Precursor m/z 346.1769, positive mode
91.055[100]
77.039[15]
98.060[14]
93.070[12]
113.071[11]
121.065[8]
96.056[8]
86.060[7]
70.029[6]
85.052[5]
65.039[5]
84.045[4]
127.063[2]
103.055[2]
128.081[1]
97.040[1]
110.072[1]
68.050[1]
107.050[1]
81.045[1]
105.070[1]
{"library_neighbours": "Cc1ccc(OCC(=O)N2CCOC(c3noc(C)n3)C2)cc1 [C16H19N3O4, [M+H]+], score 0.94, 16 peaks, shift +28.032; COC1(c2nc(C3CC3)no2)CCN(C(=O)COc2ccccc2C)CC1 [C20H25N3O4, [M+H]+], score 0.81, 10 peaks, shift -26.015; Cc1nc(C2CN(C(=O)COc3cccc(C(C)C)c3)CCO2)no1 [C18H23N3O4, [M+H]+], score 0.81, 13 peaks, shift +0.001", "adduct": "[M+H]+", "formula": "C18H23N3O4", "diagnostic_ions": "77.039 = phenyl", "smiles": "Cc1ccc(OCC(=O)N2CCOC(c3noc(C(C)C)n3)C2)cc1", "instrument": "Bruker timsTOF Pro 2", "collision_energy": "60 eV", "ccs": "184.8"}
